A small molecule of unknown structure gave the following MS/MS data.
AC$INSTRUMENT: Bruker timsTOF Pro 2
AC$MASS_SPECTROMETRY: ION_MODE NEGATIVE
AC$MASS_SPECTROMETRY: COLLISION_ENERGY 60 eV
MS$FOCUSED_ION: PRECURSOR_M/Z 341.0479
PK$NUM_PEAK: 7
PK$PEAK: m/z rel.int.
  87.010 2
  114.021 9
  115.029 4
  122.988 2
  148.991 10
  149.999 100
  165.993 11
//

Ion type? [M-H]-
Mass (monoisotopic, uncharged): 342.0553
Precursor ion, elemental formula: C13H14ClN4O3S-
Fragmentation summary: 148.991 C7H2ClN2-; 115.029 C7H3N2-
Any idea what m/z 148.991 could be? C7H2ClN2-
What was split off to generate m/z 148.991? C6H12N2O3S
Provide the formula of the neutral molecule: C13H15ClN4O3S
How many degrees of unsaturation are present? 8
Functional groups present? lactam, sulfonamide, pyridine, aryl chloride
Identified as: 1-({5-chloro-1H-pyrrolo[2,3-b]pyridin-3-yl}sulfonyl)-4-methyl-1,4-diazepan-5-one
Structural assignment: O=C1CCN(S(=O)(=O)c2c[nH]c3ncc(Cl)cc23)CCN1C
